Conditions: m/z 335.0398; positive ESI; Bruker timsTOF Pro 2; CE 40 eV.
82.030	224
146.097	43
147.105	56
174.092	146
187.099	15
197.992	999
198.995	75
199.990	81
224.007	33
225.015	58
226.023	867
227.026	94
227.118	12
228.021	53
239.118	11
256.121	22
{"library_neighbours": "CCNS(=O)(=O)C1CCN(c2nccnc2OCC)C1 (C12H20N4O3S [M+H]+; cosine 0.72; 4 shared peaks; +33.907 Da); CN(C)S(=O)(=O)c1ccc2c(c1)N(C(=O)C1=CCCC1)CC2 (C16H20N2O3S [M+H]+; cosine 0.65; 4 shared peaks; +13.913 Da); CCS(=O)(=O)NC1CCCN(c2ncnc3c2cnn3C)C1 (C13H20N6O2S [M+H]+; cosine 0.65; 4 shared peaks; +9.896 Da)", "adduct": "[M+H]+", "formula": "C15H15BrN2O2", "rdbe": "9", "smiles": "Cc1cc(Br)c2c(c1)CCCN2C(=O)Cc1ccon1"}
